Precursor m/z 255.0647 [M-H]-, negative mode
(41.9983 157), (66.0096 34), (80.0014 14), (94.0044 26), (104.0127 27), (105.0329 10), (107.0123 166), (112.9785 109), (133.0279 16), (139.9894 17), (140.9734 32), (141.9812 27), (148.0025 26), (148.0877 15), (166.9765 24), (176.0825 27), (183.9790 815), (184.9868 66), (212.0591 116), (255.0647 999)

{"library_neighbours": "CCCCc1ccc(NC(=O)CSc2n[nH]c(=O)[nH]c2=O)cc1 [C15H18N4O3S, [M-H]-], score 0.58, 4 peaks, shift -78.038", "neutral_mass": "256.0727", "formula": "C10H13ClN4O2", "fragments": "184.9868 C5H2ClN4O2-, 183.9790 C5HClN4O2-, 41.9983 CNO-", "class": "Imidazopyrimidines / Purines and purine derivatives", "smiles": "CCCCCn1c(=O)[nH]c(=O)c2[nH]c(Cl)nc21", "instrument": "Orbitrap ID-X, MSn scans merged into one pseudo-MS2", "collision_energy": "NCE 20/40/45/60 merged"}
